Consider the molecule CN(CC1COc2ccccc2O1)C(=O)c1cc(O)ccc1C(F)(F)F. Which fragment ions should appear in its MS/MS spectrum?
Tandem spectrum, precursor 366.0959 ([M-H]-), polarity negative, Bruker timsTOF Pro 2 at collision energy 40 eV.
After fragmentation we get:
108.022	17
109.030	48
121.009	4
141.016	32
160.014	23
161.022	10
198.037	19
198.055	3
216.046	6
218.044	37
221.029	5
229.034	3
236.053	9
250.088	3
256.059	100
258.075	20
278.082	6
306.077	3
326.084	18
366.096	21
Collision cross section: 185.8
